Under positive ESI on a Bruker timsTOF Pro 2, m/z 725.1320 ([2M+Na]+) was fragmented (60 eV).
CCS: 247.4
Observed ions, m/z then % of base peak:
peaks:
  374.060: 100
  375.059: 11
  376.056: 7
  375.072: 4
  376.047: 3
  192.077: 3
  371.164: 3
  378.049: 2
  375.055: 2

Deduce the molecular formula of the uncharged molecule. C15H17N3O3S2
Groups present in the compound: amide, alcohol, thioether, pyrrolidine, thiophene
What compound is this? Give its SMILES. Cc1noc(C2CC(O)CN2C(=O)C2SCCc3sccc32)n1
